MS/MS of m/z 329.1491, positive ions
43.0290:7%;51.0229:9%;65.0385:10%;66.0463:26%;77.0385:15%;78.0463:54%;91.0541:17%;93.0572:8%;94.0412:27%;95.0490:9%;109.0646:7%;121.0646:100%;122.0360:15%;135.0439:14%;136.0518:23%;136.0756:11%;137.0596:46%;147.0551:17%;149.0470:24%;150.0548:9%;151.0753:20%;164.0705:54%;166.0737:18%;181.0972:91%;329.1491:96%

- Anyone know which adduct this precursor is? [M+H]+
- What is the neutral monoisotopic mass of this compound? 328.1423
- Molecular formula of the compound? C18H20N2O4
- What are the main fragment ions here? 181.0972 C9H13N2O2+, 164.0705 C9H10NO2+, 149.0470 C8H7NO2+, 137.0596 C8H9O2+, 121.0646 C8H9O+, 94.0412 C6H6O+, 78.0463 C6H6+, 66.0463 C5H6+
- Anything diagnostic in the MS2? 121.0646 = methoxybenzyl
- Structural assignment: COc1ccc(CC(=O)NN=Cc2cccc(OC)c2OC)cc1
- Title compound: N'-(2,3-dimethoxybenzylidene)-2-(4-methoxyphenyl)acetohydrazide
- Instrument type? Orbitrap ID-X, MSn scans merged into one pseudo-MS2
- Collision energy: merged NCE 20/30/40/60
